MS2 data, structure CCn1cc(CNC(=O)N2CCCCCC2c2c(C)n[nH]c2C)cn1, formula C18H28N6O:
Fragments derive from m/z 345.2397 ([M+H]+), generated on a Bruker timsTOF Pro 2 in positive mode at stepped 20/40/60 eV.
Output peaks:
345.2399/100 C18H29N6O+, 98.0969/90 C6H12N+, 109.0765/57 C6H9N2+, 81.0450/19 C4H5N2+, 220.1453/14 C12H18N3O+, 249.1714/14 C13H21N4O+
97.0765/10 C5H9N2+, 194.1655/8 C11H20N3+, 152.0827/6 C7H10N3O+
Ion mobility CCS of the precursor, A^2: 181.7
